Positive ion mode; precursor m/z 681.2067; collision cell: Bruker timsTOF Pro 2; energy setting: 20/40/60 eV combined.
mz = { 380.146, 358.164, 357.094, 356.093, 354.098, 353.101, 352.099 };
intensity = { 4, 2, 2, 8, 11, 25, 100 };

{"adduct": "[2M+Na]+", "neutral_mass": "329.1086", "formula": "C18H19NO3S", "fragments": "352.099 C18H19NNaO3S+"}
